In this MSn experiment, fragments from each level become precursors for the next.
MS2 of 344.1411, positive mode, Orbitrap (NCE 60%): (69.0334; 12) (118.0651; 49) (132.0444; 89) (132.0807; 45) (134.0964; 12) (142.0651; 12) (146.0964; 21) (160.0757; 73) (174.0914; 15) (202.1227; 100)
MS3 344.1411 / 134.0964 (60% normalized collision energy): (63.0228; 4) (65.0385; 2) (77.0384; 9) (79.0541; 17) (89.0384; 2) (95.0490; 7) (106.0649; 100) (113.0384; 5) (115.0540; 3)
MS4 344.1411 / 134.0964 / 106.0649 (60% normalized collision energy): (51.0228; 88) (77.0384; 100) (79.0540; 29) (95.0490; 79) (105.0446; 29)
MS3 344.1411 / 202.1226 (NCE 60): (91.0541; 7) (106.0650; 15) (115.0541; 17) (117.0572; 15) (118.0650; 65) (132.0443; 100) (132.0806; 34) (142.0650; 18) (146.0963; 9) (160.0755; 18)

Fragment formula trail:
C20H23ClNO2+, minus C11H11ClO2 gives C9H12N+, minus C2H4 gives C7H8N+
C20H23ClNO2+, minus C7H7ClO gives C13H16NO+
Adduct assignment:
[M+H]+
State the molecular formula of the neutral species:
C20H22ClNO2
Report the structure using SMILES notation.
N1(C(=O)CCCOc2ccc(Cl)cc2C)CCCc2ccccc21
